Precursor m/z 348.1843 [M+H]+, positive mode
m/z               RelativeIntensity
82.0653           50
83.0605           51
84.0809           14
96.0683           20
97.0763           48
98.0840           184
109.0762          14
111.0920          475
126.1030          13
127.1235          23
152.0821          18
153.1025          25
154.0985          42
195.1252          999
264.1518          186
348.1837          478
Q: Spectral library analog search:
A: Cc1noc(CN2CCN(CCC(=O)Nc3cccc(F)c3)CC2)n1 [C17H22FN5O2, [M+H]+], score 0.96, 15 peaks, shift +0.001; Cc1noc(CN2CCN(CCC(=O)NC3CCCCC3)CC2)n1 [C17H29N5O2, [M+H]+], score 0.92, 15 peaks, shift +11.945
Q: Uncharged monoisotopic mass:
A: 347.1758
Q: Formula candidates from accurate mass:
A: C9H27ClFN9S (-3.6 ppm), C17H22FN5O2 (+3.7 ppm), C22H22FN3 (-7.9 ppm), C16H30ClN3OS (-8.0 ppm), C13H25N5O6 (-10.0 ppm); 38 CHNOPSFCl formulas within 10 ppm
Q: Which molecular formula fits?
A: C17H22FN5O2
Q: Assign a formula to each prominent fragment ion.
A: 264.1518 C14H19FN3O+; 111.0920 C6H11N2+; 98.0840 C5H10N2+
Q: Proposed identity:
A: N-(2-fluorophenyl)-3-{4-[(3-methyl-1,2,4-oxadiazol-5-yl)methyl]piperazin-1-yl}propanamide
Q: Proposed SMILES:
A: Cc1noc(CN2CCN(CCC(=O)Nc3ccccc3F)CC2)n1
Q: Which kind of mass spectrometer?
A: Bruker timsTOF Pro 2
Q: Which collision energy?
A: 20/40/60 eV combined
Q: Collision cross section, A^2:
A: 188.5
